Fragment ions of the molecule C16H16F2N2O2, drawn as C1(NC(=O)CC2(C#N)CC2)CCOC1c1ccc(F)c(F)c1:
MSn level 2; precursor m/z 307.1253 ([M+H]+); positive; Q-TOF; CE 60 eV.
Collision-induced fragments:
- 101.0201 (6);
- 107.0287 (4) C7H4F+;
- 109.0453 (4) C7H6F+;
- 113.0200 (4) C6H3F2+;
- 115.0546 (12);
- 125.0387 (4);
- 127.0361 (100) C7H5F2+;
- 133.0453 (15) C9H6F+;
- 140.0316 (10) C7H4F2N+;
- 141.0276 (4);
- 145.0459 (12) C7H7F2O+;
- 151.0357 (6) C9H5F2+;
- 153.0388 (5) C8H5F2N+;
- 153.0508 (8) C9H7F2+;
- 164.0440 (26) C10H6F2+;
- 165.0519 (6) C10H7F2+;
- 166.0471 (5) C9H6F2N+;
- 167.0566 (3) C9H7F2N+;
- 170.0785 (3) C9H10F2N+
